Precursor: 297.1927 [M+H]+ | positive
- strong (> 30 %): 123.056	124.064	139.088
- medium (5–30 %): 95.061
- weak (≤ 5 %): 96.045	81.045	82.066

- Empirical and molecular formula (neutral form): C14H24N4O3
- Can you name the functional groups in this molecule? amide; alcohol; methoxy; tertiary amine; piperidine; pyrazole
- SMILES: C1CCC(O)(CC(N)=O)CN1Cc1c(C)nn(C)c1OC
- Instrument: Bruker timsTOF Pro 2
- Energy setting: 60 eV
- Collision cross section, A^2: 168.1
